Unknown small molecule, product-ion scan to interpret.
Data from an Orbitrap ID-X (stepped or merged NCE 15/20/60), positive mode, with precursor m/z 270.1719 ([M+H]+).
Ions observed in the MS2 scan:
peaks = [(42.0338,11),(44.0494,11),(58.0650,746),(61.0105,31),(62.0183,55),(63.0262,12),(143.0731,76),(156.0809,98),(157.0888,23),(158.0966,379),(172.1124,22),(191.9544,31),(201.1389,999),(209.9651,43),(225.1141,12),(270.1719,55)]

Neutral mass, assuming [M+H]+: 270.1719 - 1.0073 = 269.1646 Da.
Filtering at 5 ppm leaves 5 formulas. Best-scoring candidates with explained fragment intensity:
C12H20FN5O -2.1 ppm, 73%
C15H19N5 +2.1 ppm, 93%
C11H24FNO5 +2.9 ppm, 30%
C7H23N7O2S +4.6 ppm, 34%
C14H24ClN3 -4.7 ppm, 30%
best_formula=C15H19N5 ppm_error=+2.1 rdbe=9
Formulas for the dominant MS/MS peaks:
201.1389 C13H17N2+, loss of C2H3N3
158.0966 C11H12N+, loss of C4H8N4
156.0809 C11H10N+, loss of C4H10N4
143.0731 C10H9N+, loss of C5H11N4
58.0650 C3H8N+, loss of C12H12N4; dimethyliminium
Pretty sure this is rizatriptan, C15H19N5, SMILES CN(C)CCc1c[nH]c2ccc(Cn3cncn3)cc12.
